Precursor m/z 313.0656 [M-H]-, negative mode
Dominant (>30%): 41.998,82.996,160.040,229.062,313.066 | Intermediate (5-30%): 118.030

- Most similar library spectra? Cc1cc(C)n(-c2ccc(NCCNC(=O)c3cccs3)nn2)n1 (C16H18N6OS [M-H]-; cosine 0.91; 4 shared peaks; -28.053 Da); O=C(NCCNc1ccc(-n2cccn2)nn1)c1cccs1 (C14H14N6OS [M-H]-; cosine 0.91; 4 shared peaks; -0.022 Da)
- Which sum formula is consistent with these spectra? C16H14N2O3S
- Report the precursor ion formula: C16H13N2O3S-
- Assign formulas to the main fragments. 229.062 C12H9N2O3-, 160.040 C9H6NO2-, 82.996 C4H3S-, 41.998 CNO-
- Equivalents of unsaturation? 11
- Elucidated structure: O=C(NCCNc1cc(=O)oc2ccccc12)c1cccs1
- Which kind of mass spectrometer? Orbitrap ID-X
- CE: NCE 20/30/60 merged
